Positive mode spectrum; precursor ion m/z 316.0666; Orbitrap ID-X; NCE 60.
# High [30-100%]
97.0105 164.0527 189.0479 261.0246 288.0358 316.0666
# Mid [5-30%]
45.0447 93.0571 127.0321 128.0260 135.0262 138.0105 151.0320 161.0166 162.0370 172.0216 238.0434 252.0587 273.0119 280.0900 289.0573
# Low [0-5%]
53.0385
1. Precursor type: [M+H]+
2. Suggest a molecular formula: C16H14ClN3S
3. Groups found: aniline nitrogen, benzene ring, thiophene, pyrimidine, aryl chloride
4. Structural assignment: Clc1cccc(Nc2ncnc3sc4c(c23)CCCC4)c1
